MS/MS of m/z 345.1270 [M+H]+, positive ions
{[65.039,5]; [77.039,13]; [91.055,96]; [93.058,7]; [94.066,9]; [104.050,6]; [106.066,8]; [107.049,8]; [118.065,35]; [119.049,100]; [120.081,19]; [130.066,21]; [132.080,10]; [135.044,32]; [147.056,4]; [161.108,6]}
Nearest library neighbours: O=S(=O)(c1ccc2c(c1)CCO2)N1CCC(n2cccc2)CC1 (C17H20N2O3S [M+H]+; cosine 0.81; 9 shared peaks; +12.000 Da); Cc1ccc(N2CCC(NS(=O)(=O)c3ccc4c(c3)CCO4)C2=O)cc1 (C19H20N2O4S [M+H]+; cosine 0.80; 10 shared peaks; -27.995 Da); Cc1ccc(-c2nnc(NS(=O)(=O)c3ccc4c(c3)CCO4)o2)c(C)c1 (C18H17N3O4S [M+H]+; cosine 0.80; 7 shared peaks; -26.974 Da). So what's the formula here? C18H20N2O3S. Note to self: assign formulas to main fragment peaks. 130.066 C9H8N+; 120.081 C8H10N+; 119.049 C8H7O+; 118.065 C8H8N+; 91.055 C7H7+. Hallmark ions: 91.055 = benzyl/tropylium; 77.039 = phenyl. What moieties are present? aniline nitrogen; sulfonamide; benzene ring; pyrrolidine. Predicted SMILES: c12cc(S(=O)(=O)N3CCC(Nc4ccccc4)C3)ccc1OCC2. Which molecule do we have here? 1-(2,3-dihydro-1-benzofuran-5-sulfonyl)-N-phenylpyrrolidin-3-amine. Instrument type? Bruker timsTOF Pro 2. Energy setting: 60 eV. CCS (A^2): 180.9.
